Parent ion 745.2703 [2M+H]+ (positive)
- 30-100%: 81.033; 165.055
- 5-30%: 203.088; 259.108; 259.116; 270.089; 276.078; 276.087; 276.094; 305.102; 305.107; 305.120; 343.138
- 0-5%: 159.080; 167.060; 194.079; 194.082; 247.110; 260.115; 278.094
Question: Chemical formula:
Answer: C19H20N2O6
Question: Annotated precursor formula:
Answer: C38H41N4O12+
Question: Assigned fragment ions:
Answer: 259.108 C14H15N2O3+; 165.055 C9H9O3+; 81.033 C5H5O+
Question: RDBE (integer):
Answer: 11
Question: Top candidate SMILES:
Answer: O=C(O)COc1cccc(CNC(=O)C2CC(=O)N(Cc3ccco3)C2)c1
Question: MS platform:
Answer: Bruker timsTOF Pro 2
Question: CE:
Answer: 60 eV
Question: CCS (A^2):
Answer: 257.1
